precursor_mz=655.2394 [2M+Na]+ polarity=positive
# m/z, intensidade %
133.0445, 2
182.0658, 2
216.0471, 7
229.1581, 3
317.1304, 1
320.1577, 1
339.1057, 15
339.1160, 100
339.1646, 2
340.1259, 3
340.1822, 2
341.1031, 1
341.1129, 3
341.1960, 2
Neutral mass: 316.1245
Which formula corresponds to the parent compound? C17H20N2O2S
Name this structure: 1-(3-{[(thiophen-3-yl)methyl]amino}benzoyl)piperidin-3-ol
Candidate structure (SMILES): O=C(c1cccc(NCc2ccsc2)c1)N1CCCC(O)C1
Which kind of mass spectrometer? Bruker timsTOF Pro 2
Which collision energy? 60 eV
CCS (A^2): 246.4
